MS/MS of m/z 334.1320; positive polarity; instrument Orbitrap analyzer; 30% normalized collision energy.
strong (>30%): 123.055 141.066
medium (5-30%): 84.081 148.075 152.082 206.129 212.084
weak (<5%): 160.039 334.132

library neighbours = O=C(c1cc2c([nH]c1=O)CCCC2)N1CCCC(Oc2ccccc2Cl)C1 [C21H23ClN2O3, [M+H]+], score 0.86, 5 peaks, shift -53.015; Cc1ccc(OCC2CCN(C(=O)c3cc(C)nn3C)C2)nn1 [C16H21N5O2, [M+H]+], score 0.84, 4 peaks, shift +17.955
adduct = [M+H]+
neutral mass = 333.1244
candidate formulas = C9H22Cl2FN7O (+0.1 ppm), C12H17F2N5O4 (-0.4 ppm), C17H20ClN3O2 (+1.0 ppm), C13H13F2N9 (-4.4 ppm); 26 CHNOPSFCl formulas within 5 ppm
formula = C17H20ClN3O2
fragments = 212.084 C11H15ClNO+, 123.055 C6H7N2O+, 84.081 C5H10N+
smiles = Cc1[nH]nc(C(=O)N2CCC(Oc3ccccc3Cl)CC2)c1C
